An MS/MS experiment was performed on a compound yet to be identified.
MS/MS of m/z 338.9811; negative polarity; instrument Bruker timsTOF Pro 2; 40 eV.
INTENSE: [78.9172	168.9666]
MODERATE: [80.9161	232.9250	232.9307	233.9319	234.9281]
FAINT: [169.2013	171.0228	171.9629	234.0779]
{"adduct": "[M-H]-", "formula": "C13H13BrN2O2S", "rdbe": "8", "smiles": "Cc1cc(Br)ccc1S(=O)(=O)NCc1ccncc1"}
